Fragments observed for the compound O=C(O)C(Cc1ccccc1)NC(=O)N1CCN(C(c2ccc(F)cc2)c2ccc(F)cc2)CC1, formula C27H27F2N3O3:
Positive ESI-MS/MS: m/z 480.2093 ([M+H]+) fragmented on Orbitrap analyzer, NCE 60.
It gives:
peak 183.061 49
peak 201.051 10
peak 203.067 100
